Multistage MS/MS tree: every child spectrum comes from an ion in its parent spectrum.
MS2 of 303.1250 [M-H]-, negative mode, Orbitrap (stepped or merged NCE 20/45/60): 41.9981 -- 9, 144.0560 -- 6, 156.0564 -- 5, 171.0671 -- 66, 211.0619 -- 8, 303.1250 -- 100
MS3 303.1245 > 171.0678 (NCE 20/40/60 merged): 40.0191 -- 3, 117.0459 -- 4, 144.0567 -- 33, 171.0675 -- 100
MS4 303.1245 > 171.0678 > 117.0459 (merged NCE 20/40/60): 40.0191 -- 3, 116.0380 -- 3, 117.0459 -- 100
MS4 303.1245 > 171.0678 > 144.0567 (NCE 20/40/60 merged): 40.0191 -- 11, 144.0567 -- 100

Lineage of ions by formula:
C18H15N4O- -(C9H8O)-> C9H7N4- -(C2H2N2)-> C7H5N2-
C18H15N4O- -(C9H8O)-> C9H7N4- -(CHN)-> C8H6N3-
Formula: C18H16N4O
Smiles: O=C(CCc1ccccc1)Nc1cnc(-c2cccnc2)nc1
Name: 3-PHENYL-N-[2-(PYRIDIN-3-YL)PYRIMIDIN-5-YL]PROPANAMIDE
